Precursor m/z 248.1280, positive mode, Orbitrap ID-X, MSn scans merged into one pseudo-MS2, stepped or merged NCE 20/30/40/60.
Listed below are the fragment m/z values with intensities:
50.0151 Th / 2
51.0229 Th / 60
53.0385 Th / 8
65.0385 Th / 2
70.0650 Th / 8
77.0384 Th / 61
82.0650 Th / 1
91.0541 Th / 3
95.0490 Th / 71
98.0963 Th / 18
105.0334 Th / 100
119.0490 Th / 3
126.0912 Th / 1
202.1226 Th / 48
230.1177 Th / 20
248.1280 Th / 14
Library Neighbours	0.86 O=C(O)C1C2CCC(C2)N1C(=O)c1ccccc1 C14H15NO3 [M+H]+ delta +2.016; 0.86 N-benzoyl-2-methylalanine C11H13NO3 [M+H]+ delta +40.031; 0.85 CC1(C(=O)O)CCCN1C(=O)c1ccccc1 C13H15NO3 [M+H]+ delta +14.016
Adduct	[M+H]+
Formula	C14H17NO3
Neutral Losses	CH2O2 (formic acid (or H2O + CO)) to 202.1226
Rdbe	7
Smiles	CC1(C(=O)O)CCCN(C(=O)c2ccccc2)C1
Name	1-benzoyl-3-methylpiperidine-3-carboxylic acid
